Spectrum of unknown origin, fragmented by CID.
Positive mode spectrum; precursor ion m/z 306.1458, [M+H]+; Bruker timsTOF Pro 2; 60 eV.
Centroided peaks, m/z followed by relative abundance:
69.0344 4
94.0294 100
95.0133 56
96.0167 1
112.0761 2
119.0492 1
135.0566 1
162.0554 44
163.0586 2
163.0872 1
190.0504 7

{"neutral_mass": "305.1376", "precursor_ion": "C15H20N3O4+", "formula": "C15H19N3O4", "rdbe": "8", "smiles": "CCN(CC(=O)NC)C(=O)Cc1nc(-c2ccco2)oc1C"}
